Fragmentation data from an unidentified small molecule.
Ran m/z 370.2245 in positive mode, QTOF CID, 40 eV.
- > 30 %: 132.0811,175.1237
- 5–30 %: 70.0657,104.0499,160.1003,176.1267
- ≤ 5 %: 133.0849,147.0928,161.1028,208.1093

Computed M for [M+H]+: 370.2245 - 1.0073 = 369.2172
Candidates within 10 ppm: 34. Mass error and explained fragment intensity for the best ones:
C17H28FN5O3 -1.1 ppm, 94%
C20H27N5O2 +2.0 ppm, 94%
C18H32N3O3P -2.5 ppm, 94%
Result: C20H27N5O2 (+2.0 ppm, RDBE 10). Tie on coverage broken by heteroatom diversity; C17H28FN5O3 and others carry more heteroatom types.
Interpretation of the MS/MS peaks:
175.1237 C11H15N2+, loss of C9H13N3O2
160.1003 C10H12N2+, loss of C10H16N3O2
132.0811 C9H10N+, loss of C11H18N4O2
104.0499 C7H6N+, loss of C13H22N4O2
70.0657 C4H8N+, loss of C16H20N4O2
The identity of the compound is n1nc2n(c1CCN1CCN(c3ccccc3)CC1)CC(C(=O)OC)CC2, formula C20H27N5O2.
Stereo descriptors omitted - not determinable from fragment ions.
